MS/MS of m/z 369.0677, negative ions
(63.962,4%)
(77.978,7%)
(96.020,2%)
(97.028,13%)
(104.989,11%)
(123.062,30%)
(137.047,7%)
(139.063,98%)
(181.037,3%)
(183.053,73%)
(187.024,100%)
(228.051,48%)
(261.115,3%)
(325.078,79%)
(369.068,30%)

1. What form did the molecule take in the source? [M-H]-
2. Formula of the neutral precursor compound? C14H15FN4O5S
3. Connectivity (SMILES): c1(CS(=O)(=O)N2Cc3n[nH]c(=O)n3CC2C(=O)O)ccc(C)c(F)c1
4. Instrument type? Bruker timsTOF Pro 2
5. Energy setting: stepped 20/40/60 eV
6. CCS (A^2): 180.0
